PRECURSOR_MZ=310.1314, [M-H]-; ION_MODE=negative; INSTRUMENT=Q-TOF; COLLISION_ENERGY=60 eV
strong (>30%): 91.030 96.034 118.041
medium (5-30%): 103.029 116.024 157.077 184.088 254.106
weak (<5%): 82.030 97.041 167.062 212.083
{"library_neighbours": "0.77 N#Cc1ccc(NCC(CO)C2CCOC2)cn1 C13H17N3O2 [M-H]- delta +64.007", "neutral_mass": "311.1382", "formula": "C16H17N5O2", "fragments": "184.088 C11H10N3-, 118.041 C6H4N3-, 91.030 C5H3N2-", "groups": "amide, nitrile, pyridine, piperidine", "smiles": "Cc1cc(NC(=O)C2CCN(c3ccc(C#N)cn3)CC2)no1", "name": "1-(5-cyanopyridin-2-yl)-N-(5-methyl-1,2-oxazol-3-yl)piperidine-4-carboxamide"}
